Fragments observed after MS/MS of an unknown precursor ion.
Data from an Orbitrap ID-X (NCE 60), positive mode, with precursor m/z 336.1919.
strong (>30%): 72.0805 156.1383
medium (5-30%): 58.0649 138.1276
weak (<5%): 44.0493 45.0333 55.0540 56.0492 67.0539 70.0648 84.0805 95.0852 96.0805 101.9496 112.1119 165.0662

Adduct [M+H]+ -> M = 336.1919 - 1.0073 = 335.1846 Da
5 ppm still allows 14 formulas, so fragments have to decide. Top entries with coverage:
C17H25N3O4 +0.3 ppm, 98%
C10H25N9O2S -1.7 ppm, 98%
C12H26ClN7O2 +2.9 ppm, 98%
C14H26FN3O5 -3.1 ppm, 98%
Result: C17H25N3O4 (+0.3 ppm, RDBE 7). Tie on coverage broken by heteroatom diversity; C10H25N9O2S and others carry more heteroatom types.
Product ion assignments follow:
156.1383 C9H18NO+, loss of C8H8N2O3
138.1276 C9H16N+, loss of C8H10N2O4
72.0805 C4H10N+, loss of C13H16N2O4
58.0649 C3H8N+, loss of C14H18N2O4
44.0493 C2H6N+, loss of C15H20N2O4
Which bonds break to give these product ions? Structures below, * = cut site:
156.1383 *C(C)N1CCCC(C(C)O)C1
138.1276 *C(C)C1CCCN(C(*)C)C1
ID: Cc1c(NC(=O)C(C)N2CCCC(C(C)O)C2)cccc1[N+](=O)[O-]  FORMULA: C17H25N3O4
